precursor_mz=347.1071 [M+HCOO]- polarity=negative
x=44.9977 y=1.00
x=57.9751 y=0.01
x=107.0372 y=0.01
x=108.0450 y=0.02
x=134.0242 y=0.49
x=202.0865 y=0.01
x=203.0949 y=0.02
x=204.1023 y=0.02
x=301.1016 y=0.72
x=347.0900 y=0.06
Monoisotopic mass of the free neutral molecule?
302.1089
Which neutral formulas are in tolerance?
C16H18N2O2S (0.0 ppm), C8H20ClFN6OS (-1.0 ppm), C10H21Cl2FN4O (+4.1 ppm), C9H21ClFN4O2P (+4.7 ppm); 23 CHNOPSFCl formulas within 5 ppm
Proposed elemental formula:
C16H18N2O2S
Determine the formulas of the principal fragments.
301.1016 C16H17N2O2S-, 134.0242 C7H4NO2-
Molecular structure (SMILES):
s1cnc(COc2cccc(NC(=O)C3CCCC3)c2)c1
Which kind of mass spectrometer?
Orbitrap ID-X
Which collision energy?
stepped or merged NCE 15/20/60
